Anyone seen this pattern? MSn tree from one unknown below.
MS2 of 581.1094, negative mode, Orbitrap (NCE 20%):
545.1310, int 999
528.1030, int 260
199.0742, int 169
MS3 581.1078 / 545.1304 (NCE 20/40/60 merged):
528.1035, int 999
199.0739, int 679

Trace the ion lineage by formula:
C25H22Cl2F3N6O3-, minus ClH gives C25H21ClF3N6O3-
{"adduct": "[M+Cl]-", "formula": "C25H22ClF3N6O3", "class": "Organic acids and derivatives > Carboxylic acids and derivatives > Amino acids, peptides, and analogues", "smiles": "Cc1ccn(-c2cc(Cl)ccc2C(Oc2cc(-c3ccc(CC(N)C(=O)O)cc3)nc(N)n2)C(F)(F)F)n1", "name": "Telotristat"}
